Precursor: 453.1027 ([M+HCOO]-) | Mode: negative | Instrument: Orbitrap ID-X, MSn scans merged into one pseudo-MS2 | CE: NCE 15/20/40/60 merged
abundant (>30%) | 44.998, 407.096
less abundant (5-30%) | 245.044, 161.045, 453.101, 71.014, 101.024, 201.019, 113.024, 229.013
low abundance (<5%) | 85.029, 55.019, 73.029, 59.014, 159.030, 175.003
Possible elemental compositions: C18H15F3N4O4 (-0.1 ppm), C19H20O10 (-2.8 ppm), C11H20F4N6O2S2 (+4.8 ppm), C20H24O5S2 (-4.9 ppm); 111 CHNOPSFCl formulas within 5 ppm. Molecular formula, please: C19H20O10. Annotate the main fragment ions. 407.096 C19H19O10-, 245.044 C13H9O5-, 44.998 CHO2-. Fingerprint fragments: 113.024 = hexuronic-acid or hexose ring fragment. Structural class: 1-benzopyrans. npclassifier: Polyketides; Chromanes. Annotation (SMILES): COc1c2ccoc2cc2oc(COC3OC(CO)C(O)C(O)C3O)cc(=O)c12. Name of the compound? Khelloside. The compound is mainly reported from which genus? Ammi.
